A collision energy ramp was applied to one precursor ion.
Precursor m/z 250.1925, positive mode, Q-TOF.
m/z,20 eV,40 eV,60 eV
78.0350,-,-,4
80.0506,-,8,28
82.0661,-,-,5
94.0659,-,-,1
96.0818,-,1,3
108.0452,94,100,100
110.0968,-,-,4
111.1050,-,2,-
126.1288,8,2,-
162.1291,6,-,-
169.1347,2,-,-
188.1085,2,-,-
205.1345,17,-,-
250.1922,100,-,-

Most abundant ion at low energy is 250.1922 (C14H24N3O+); at high energy it is 108.0452 (C6H6NO+).
{"adduct": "[M+H]+", "fragments": "205.1345 C12H17N2O+; 108.0452 C6H6NO+; 80.0506 C5H6N+", "formula": "C14H23N3O", "smiles": "CN(C)C1CC(NC(=O)c2cccn2C)C1(C)C"}
